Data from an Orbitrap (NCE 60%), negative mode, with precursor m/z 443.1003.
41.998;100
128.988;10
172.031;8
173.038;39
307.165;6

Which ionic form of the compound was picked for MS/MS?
[M-H]-
Based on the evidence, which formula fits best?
C18H19F3N4O4S
What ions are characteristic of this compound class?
41.998 = cyanate
RDBE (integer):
10
Structure, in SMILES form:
C1CN(C(=O)c2cc(S(=O)(=O)N(C)C)c[nH]2)C(c2ccc(C(F)(F)F)cc2)C(=O)N1
